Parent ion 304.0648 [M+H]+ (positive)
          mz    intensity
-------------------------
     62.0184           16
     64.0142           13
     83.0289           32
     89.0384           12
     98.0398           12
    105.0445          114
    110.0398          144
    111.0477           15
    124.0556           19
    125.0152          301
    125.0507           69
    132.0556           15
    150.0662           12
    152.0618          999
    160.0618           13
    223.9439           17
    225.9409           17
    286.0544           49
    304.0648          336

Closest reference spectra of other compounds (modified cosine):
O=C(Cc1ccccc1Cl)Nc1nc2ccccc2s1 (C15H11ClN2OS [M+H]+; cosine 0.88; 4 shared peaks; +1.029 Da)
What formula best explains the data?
C15H11ClFN3O
What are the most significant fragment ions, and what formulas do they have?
286.0544 C15H10ClFN3+, 152.0618 C7H7FN3+, 125.0152 C7H6Cl+
Structure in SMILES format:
O=C(Cc1cccc(Cl)c1)Nc1n[nH]c2cccc(F)c12
Compound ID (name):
EDJ-MED-c8e7a002-13
Instrument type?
Orbitrap ID-X
CE:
NCE 20/30/60 merged
